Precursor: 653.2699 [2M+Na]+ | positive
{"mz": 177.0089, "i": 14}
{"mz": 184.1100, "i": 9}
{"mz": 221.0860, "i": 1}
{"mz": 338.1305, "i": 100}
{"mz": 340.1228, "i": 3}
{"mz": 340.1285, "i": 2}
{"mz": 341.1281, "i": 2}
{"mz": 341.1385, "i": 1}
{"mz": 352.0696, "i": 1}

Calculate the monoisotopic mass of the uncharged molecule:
315.1405
Elemental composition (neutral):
C17H21N3OS
Groups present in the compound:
urea, benzene ring, thiazole
Please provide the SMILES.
CCC1Cc2ccccc2CN1C(=O)NCc1nc(C)cs1
Instrument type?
Bruker timsTOF Pro 2
Collision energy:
60 eV
CCS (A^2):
249.6
